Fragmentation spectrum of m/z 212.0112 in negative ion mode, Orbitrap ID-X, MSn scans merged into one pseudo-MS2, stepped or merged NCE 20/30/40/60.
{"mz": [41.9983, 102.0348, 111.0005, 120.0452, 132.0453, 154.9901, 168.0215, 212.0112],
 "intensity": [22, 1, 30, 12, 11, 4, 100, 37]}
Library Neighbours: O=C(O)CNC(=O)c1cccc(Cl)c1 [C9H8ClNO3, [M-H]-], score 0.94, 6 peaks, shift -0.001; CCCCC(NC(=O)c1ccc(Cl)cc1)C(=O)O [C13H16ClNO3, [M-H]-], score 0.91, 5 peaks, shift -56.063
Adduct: [M-H]-
Formula: C9H8ClNO3
Precursor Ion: C9H7ClNO3-
Fragments: 168.0215 C8H7ClNO-; 132.0453 C8H6NO-; 120.0452 C7H6NO-; 111.0005 C6H4Cl-; 41.9983 CNO-
Neutral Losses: CO2 (carbon dioxide) to 168.0215
Class: Carboxylic acids and derivatives
Smiles: O=C(O)CNC(=O)c1ccc(Cl)cc1
